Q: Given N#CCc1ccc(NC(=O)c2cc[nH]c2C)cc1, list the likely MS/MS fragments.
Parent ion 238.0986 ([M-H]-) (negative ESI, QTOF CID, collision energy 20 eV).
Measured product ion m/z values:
**STRONG [> 30 %]** 80.0506 [C5H6N-], 157.0410 [C9H5N2O-]
**MEDIUM [5–30 %]** 131.0611 [C8H7N2-], 238.0987 [C14H12N3O-]
**WEAK [≤ 5 %]** 129.0451 [C8H5N2-]
CCS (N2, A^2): 160.3
